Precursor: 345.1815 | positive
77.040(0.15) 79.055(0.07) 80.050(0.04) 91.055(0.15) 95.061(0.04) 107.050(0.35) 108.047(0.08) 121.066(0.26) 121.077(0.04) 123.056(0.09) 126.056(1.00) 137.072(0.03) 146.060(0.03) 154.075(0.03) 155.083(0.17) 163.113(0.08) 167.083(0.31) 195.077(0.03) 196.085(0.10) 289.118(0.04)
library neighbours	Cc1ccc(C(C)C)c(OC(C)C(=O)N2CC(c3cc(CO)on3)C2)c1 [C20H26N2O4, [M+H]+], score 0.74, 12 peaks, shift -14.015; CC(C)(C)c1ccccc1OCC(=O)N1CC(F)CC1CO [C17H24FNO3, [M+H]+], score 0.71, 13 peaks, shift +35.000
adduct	[M+H]+
formula	C19H24N2O4
fragments	167.083 C8H11N2O2+; 126.056 C6H8NO2+; 107.050 C7H7O+
diagnostic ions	91.055 = benzyl/tropylium; 77.040 = phenyl
groups	amide, alcohol, benzene ring
smiles	N1(C(=O)COc2ccccc2C(C)CC)CC(c2cc(CO)on2)C1
name	2-[2-(butan-2-yl)phenoxy]-1-{3-[5-(hydroxymethyl)-1,2-oxazol-3-yl]azetidin-1-yl}ethan-1-one
instrument	Bruker timsTOF Pro 2
collision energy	40 eV
ccs	191.9
